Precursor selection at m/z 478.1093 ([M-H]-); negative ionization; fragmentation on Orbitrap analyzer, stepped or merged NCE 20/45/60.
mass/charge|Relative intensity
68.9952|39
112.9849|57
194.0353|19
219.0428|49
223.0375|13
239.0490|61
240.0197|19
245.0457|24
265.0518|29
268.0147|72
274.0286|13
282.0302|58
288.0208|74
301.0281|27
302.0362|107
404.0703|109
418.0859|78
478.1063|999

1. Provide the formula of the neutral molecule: C24H19ClFN5O3
2. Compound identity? HBV-IN-4
3. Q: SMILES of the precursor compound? N#Cc1ccc(Cn2nc(-c3cc(Cl)c(NCC(O)CO)nc3F)c3ccccc3c2=O)cc1
